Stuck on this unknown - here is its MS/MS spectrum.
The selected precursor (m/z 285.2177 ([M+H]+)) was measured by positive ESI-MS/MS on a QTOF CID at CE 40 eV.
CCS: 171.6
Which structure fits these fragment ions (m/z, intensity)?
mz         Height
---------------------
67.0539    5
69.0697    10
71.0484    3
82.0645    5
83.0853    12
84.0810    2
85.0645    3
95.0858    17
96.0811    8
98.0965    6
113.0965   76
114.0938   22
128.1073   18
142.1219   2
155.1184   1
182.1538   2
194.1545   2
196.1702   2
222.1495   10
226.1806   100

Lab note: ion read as [M+H]+, so M = 285.2177 - 1.0073 = 284.2104 Da.
Even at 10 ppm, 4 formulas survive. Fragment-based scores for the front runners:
C15H28N2O3 +1.5 ppm, 80%
C8H25FN8O2 +6.9 ppm, 4%
C13H25FN6 -7.2 ppm, 16%
Alternative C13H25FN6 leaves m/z 226.1806 unexplained; C15H28N2O3 annotates it as C13H24NO2+.
Note: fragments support C15H28N2O3 best. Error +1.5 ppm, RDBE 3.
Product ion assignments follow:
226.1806 C13H24NO2+, loss of C2H5NO
222.1495 C13H20NO2+, loss of C2H9NO
128.1073 C7H14NO+, loss of C8H15NO2
113.0965 C7H13O+, loss of C8H16N2O2
95.0858 C7H11+, loss of C8H18N2O3
83.0853 C6H11+, loss of C9H18N2O3
69.0697 C5H9+, loss of C10H20N2O3
The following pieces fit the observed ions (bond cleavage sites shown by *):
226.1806 *C1(COC)CCCN1CCC1CCOCC1
222.1495 *CC1(C(*)=O)CCCN1CCC1CCOCC1
113.0965 *CCC1CCOCC1
Confirmed: CNC(=O)C1(COC)CCCN1CCC1CCOCC1 (C15H28N2O3).
Isomers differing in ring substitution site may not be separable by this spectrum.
